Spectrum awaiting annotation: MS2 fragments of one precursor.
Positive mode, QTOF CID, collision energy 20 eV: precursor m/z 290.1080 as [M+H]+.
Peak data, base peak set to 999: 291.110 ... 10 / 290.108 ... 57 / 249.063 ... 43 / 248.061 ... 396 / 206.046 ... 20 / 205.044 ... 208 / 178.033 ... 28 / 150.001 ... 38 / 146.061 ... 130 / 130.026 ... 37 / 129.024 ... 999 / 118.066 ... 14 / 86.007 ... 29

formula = C13H15N5OS
smiles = CC(C)n1nnnc1SCCOc1cccc(C#N)c1
